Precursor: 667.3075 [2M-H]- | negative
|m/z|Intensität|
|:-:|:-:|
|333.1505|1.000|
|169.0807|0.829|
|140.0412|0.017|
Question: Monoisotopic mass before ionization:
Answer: 334.1576
Question: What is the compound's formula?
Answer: C15H22N6OS
Question: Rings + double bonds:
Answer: 8
Question: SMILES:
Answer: CCCc1nc(NC(=O)NCc2nnc3n2CCC3)sc1CC
Question: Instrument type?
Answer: Bruker timsTOF Pro 2
Question: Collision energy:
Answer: 20/40/60 eV combined
Question: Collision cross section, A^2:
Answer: 252.1
